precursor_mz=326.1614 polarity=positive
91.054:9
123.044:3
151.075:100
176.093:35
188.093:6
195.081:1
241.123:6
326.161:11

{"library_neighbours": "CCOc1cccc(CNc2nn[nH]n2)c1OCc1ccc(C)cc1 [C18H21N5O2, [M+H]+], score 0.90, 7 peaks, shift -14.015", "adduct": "[M+H]+", "neutral_mass": "325.1539", "candidate_formulas": "C17H19N5O2 (+0.8 ppm), C12H22F3N5S (-2.1 ppm), C14H23ClF3N3 (+2.7 ppm); 16 CHNOPSFCl formulas within 5 ppm", "formula": "C17H19N5O2", "diagnostic_ions": "91.054 = benzyl/tropylium", "smiles": "CCOc1cccc(CNc2nn[nH]n2)c1OCc1ccccc1", "instrument": "Orbitrap ID-X", "collision_energy": "NCE 15%"}
